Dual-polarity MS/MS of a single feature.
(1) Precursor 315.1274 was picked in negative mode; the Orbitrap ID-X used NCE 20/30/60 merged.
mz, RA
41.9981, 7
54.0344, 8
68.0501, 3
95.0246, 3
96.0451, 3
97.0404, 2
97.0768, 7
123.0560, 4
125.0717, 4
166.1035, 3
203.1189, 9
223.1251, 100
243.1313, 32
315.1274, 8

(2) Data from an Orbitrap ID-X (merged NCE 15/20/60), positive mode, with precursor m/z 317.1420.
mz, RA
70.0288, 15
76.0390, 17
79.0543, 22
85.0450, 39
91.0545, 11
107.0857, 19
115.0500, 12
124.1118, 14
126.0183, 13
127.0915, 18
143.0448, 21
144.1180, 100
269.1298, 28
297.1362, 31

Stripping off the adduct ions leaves 316.1347 from 315.1274 as [M-H]-, 316.1347 from 317.1420 as [M+H]+.
Which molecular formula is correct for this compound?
C13H18F2N4O3
Major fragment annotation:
from the [M-H]- precursor, 95.0246 C4H3N2O-, 54.0344 C3H4N-, 41.9981 CNO-
2D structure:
c1c(C(=O)NC(C)C2CCC(F)(F)CC2)nnn1CC(=O)O
